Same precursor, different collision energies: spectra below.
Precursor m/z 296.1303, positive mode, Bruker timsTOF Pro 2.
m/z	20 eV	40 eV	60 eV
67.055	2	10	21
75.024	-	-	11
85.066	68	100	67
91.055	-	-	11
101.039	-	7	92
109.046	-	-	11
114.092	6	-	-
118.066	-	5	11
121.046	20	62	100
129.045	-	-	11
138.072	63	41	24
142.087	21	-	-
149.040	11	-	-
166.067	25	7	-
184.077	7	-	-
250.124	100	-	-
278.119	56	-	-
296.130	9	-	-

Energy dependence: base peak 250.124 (C14H17FNO2+) at low CE -> 121.046 (C8H6F+) at high CE.
What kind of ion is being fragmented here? [M+H]+. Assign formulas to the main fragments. 278.119 C15H17FNO3+, 250.124 C14H17FNO2+, 166.067 C9H9FNO+, 149.040 C9H6FO+, 142.087 C7H12NO2+, 138.072 C8H9FN+, 121.046 C8H6F+, 109.046 C7H6F+. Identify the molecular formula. C15H18FNO4. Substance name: 2-(4-fluorophenyl)-3-[(oxan-2-yl)formamido]propanoic acid. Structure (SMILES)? O=C(NCC(C(=O)O)c1ccc(F)cc1)C1CCCCO1.
